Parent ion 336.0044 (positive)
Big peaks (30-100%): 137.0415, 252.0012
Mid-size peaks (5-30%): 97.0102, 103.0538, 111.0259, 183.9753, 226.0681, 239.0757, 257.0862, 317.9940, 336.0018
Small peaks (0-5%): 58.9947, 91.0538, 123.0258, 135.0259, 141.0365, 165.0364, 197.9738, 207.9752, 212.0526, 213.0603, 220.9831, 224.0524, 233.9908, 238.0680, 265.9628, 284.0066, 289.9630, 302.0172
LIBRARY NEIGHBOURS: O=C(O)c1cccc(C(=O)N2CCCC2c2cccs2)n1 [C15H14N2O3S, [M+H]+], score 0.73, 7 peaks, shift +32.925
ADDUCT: [M+H]+
FORMULA: C15H14BrNOS
FRAGMENTS: 317.9940 C15H13BrNS+; 252.0012 C11H11BrNO+; 239.0757 C15H13NS+; 226.0681 C14H12NS+; 183.9753 C7H7BrN+; 137.0415 C8H9S+; 111.0259 C6H7S+; 97.0102 C5H5S+
SMILES: c1ccsc1C1Nc2ccc(Br)cc2C2OCCC12
INSTRUMENT: Orbitrap ID-X
COLLISION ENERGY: NCE 30
